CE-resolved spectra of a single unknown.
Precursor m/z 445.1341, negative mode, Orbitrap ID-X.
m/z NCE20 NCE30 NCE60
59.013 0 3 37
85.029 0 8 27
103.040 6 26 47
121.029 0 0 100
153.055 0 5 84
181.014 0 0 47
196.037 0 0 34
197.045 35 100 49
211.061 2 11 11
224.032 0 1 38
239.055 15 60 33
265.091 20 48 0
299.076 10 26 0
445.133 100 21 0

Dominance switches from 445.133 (C19H25O12-) to 121.029 (C7H5O2-) across the collision energy range.
- Ion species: [M-H]-
- Annotate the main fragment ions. 299.076 C13H15O8-; 265.091 C10H17O8-; 239.055 C11H11O6-; 224.032 C10H8O6-; 211.061 C10H11O5-; 197.045 C9H9O5-; 196.037 C9H8O5-; 181.014 C8H5O5-
- what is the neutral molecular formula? C19H26O12
- Can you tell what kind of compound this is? Phenylpropanoids and polyketides > Tannins > Hydrolyzable tannins
- Canonical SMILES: COc1cc(C(=O)OCC2OC(OC(C)(C)C(=O)O)C(O)C(O)C2O)cc(OC)c1O
